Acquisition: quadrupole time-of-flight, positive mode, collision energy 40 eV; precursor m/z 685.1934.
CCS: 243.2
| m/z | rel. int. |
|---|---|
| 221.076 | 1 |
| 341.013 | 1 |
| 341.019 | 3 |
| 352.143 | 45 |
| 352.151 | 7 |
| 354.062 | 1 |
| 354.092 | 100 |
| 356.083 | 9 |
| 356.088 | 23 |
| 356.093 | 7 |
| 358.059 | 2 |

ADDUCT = [2M+Na]+
FORMULA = C15H22ClNO3S
